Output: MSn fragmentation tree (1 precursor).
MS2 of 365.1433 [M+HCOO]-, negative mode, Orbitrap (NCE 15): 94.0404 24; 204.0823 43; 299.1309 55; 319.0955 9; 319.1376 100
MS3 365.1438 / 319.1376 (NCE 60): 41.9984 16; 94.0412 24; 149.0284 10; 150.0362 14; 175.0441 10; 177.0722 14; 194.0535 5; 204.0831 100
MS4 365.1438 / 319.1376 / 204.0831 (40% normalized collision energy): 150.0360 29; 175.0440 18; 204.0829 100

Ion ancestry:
C17H19F2N4O3-, minus CH2O2 gives C16H17F2N4O-, minus C4H6FN3 gives C12H11FNO-
FORMULA	C16H18F2N4O
SMILES	CC(NC(=O)C1(c2ccc(F)cc2F)CCCC1)c1ncn[nH]1
